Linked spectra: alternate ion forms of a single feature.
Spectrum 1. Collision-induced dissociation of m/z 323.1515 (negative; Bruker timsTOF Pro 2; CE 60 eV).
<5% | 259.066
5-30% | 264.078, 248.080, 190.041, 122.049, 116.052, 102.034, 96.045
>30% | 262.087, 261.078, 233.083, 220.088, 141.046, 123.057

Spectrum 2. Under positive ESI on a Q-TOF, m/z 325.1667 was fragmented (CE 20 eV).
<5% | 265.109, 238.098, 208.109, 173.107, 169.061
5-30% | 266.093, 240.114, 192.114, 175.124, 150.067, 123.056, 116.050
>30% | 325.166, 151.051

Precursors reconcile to 324.1588 from 323.1515 as [M-H]-, 324.1594 from 325.1667 as [M+H]+.
- What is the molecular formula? C18H20N4O2
- Which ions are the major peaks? from the [M+H]+ precursor, 240.114 C14H14N3O+, 175.124 C11H15N2+, 151.051 C7H7N2O2+, 123.056 C6H7N2O+, 116.050 C8H6N+
- Any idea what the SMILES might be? C(=O)(c1nc(C)c(C)[nH]c1=O)N(CCC)Cc1ccc(C#N)cc1
